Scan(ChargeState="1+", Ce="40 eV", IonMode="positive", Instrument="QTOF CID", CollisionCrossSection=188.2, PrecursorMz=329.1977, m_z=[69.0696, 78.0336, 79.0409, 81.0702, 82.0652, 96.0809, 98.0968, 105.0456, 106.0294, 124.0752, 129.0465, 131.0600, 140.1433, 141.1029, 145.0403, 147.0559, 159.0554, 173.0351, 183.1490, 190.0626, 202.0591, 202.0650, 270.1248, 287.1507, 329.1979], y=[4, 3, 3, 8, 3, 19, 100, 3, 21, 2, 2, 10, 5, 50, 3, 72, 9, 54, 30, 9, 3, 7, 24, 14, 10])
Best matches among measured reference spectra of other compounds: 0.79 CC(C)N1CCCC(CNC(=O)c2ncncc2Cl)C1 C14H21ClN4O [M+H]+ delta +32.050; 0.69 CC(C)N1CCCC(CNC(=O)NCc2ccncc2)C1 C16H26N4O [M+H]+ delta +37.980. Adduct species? [M+H]+. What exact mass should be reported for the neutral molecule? 328.1899. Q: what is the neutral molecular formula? C18H24N4O2. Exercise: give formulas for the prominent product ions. 287.1507 C15H19N4O2+; 270.1248 C15H16N3O2+; 183.1490 C10H19N2O+; 173.0351 C9H5N2O2+; 147.0559 C8H7N2O+; 141.1029 C7H13N2O+; 98.0968 C6H12N+; 96.0809 C6H10N+. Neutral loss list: C3H6 (propene) to 287.1507. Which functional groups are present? amide; tertiary amine; pyridine; pyrrolidine. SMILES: CC(C)N1CCC(CCNC(=O)c2cc(-c3cccnc3)on2)C1. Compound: N-{2-[1-(propan-2-yl)pyrrolidin-3-yl]ethyl}-5-(pyridin-3-yl)-1,2-oxazole-3-carboxamide.
